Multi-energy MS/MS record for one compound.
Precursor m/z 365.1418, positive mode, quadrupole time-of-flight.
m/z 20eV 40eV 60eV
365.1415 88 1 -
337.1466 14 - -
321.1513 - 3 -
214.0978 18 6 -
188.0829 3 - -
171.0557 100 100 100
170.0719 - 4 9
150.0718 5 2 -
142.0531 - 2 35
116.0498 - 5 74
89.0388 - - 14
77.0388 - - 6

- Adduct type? [M+H]+
- Major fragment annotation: 337.1466 C19H18FN4O+; 214.0978 C12H12N3O+; 171.0557 C10H7N2O+; 142.0531 C9H6N2+; 116.0498 C8H6N+; 89.0388 C7H5+
- Which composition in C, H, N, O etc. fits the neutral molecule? C20H17FN4O2
- Inferred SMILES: O=C(c1ccn(-c2ccccc2)n1)N1CCN(c2cccc(F)c2)C(=O)C1
